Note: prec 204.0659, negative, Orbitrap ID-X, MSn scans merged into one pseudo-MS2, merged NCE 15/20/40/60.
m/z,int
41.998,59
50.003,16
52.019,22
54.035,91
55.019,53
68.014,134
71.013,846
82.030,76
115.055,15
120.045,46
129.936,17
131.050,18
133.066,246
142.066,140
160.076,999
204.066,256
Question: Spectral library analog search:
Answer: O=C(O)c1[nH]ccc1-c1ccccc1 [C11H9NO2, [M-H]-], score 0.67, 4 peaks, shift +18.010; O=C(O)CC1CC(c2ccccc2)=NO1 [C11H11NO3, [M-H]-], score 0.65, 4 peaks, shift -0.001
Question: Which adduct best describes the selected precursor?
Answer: [M-H]-
Question: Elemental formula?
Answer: C11H11NO3
Question: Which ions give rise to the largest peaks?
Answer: 160.076 C10H10NO-; 142.066 C10H8N-; 133.066 C9H9O-; 82.030 C4H4NO-; 71.013 C3H3O2-; 68.014 C3H2NO-; 54.035 C3H4N-; 41.998 CNO-
Question: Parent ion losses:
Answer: CO2 (carbon dioxide) to 160.076
Question: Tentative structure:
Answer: O=C(O)C1CCN1C(=O)c1ccccc1
